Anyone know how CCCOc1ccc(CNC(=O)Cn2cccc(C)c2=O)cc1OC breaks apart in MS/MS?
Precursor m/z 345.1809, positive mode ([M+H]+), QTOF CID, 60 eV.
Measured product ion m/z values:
# mz | Rel. Int.
66.048 | 0.03
77.039 | 0.04
78.035 | 0.03
92.050 | 0.93
93.058 | 0.02
94.042 | 0.36
94.066 | 0.19
110.062 | 0.03
122.037 | 0.65
122.060 | 0.34
137.061 | 1.00
150.055 | 0.05
CCS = 255.8
